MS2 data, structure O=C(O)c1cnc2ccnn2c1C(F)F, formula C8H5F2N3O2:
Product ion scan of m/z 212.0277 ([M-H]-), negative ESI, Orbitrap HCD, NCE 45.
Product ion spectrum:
strong (>30%): 89.0030 137.0153 164.0263 [C7H3FN3O-] 116.0140 136.0314 136.0200 144.0201 [C7H2N3O-] 133.0278 [C6H3N3O-] 116.0251 [C6H2N3-] 89.0141
medium (5-30%): 105.0329 212.0273 [C8H4F2N3O2-]
